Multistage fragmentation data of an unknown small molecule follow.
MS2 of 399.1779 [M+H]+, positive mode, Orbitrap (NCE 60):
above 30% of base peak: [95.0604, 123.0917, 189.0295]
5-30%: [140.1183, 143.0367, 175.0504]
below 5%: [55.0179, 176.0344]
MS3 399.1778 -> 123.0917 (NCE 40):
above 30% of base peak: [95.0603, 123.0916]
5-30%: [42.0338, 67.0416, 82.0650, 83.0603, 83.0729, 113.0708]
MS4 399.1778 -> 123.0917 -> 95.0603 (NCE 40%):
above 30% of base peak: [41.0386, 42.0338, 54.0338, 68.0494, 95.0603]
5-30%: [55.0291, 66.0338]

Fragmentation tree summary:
C19H23N6O4+ -(C12H12N4O4)-> C7H11N2+ -(C2H4)-> C5H7N2+
{"formula": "C19H22N6O4", "smiles": "Cc1[nH]ncc1CCCNC(=O)CCNC(=O)c1cc2cccc([N+](=O)[O-])c2[nH]1"}
